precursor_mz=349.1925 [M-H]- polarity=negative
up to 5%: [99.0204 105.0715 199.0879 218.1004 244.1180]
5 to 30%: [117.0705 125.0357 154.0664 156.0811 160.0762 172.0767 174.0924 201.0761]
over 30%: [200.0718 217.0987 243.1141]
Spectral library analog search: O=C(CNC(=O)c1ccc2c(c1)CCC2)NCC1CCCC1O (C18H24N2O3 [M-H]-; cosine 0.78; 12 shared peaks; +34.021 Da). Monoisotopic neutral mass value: 350.1994. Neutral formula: C22H26N2O2. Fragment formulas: 243.1141 C14H15N2O2-; 217.0987 C12H13N2O2-; 200.0718 C12H10NO2-; 174.0924 C11H12NO-; 156.0811 C11H10N-. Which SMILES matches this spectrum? CC(c1ccccc1)C(C)NC(=O)CNC(=O)c1ccc2c(c1)CCC2. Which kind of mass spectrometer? Bruker timsTOF Pro 2. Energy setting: 40 eV. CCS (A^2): 192.4.
